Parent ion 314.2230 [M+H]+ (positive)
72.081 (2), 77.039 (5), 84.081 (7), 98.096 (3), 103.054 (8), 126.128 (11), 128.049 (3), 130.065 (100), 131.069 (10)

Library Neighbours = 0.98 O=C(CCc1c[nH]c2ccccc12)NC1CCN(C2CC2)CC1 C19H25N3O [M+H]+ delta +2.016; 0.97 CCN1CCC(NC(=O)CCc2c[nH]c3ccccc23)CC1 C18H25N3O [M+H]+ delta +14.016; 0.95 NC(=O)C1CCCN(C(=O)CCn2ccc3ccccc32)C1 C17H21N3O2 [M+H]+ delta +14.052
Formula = C19H27N3O
Precursor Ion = C19H28N3O+
Fragments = 130.065 C9H8N+; 126.128 C8H16N+; 84.081 C5H10N+; 77.039 C6H5+
Diagnostic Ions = 130.065 = indolylmethyl (quinolinium), 84.081 = tetrahydropyridinium (piperidine type), 77.039 = phenyl
Smiles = CCCN1CCC(NC(=O)CCc2c[nH]c3ccccc23)CC1
Instrument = Bruker timsTOF Pro 2
Collision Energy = 60 eV
Ccs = 171.5
